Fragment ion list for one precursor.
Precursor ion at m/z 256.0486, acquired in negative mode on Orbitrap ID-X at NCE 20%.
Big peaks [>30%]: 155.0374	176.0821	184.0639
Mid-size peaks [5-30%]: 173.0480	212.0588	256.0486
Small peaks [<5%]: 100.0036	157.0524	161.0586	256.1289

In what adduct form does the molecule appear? [M-H]-
What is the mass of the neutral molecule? 257.0567
Formula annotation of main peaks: 184.0639 C8H11ClN3-, 176.0821 C9H10N3O-, 155.0374 C7H8ClN2-
Q: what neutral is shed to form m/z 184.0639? C2O3
Give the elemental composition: C10H12ClN3O3
double_bond_equivalents: 6
Structure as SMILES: CC(C)c1ncc(Cl)c(C(=O)NCC(=O)O)n1
